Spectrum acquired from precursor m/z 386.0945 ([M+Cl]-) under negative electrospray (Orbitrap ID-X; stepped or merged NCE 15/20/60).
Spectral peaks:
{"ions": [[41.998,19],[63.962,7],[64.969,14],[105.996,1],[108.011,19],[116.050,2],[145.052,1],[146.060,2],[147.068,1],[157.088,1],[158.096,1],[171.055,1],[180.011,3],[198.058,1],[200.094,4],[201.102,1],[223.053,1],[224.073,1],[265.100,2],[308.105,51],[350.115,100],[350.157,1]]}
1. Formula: C16H21N3O4S
2. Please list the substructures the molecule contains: amide; sulfonamide; benzene ring
3. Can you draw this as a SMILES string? CCNS(=O)(=O)c1cc(-c2c(CC)noc2NC(C)=O)ccc1C
4. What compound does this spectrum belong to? N-{3-ETHYL-4-[3-(ETHYLSULFAMOYL)-4-METHYLPHENYL]-1,2-OXAZOL-5-YL}ACETAMIDE
